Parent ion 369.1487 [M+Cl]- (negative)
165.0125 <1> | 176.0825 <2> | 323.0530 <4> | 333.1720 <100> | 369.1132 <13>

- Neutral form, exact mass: 334.1794
- Formula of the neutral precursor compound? C20H22N4O
- What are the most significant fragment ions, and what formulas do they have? 333.1720 C20H21N4O-
- Which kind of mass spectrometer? Orbitrap ID-X
- Energy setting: NCE 20
